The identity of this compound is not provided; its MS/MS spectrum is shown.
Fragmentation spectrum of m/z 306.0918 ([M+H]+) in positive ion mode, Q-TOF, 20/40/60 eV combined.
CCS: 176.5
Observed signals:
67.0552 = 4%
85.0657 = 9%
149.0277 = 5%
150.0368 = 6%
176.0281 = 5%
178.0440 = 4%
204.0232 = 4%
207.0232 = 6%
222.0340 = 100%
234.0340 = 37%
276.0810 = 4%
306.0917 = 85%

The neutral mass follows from [M+H]+ as 306.0918 - 1.0073 = 305.0845 Da.
Mass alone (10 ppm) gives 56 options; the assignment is C14H15N3O3S, error +3.6 ppm, RDBE 9.
Top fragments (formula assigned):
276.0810 C13H14N3O2S+, loss of formaldehyde (CH2O)
234.0340 C10H8N3O2S+, loss of C4H8O
222.0340 C9H8N3O2S+, loss of C5H8O
204.0232 C9H6N3OS+, loss of C5H10O2
178.0440 C8H8N3S+, loss of C6H8O3
176.0281 C8H6N3S+, loss of C6H10O3
85.0657 C5H9O+, loss of C9H7N3O2S
67.0552 C5H7+, loss of C9H9N3O3S
Proposed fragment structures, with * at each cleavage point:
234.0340 *C(*)n1nccc1C=Cc1ncc(C(=O)O)s1
222.0340 *n1nccc1C=Cc1ncc(C(=O)O)s1
204.0232 *C(=O)c1cnc(C=Cc2ccnn2*)s1
178.0440 *c1cnc(C=Cc2ccnn2*)s1
Spectrum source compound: O=C(O)c1cnc(C=Cc2ccnn2C2CCOCC2)s1, C14H15N3O3S.
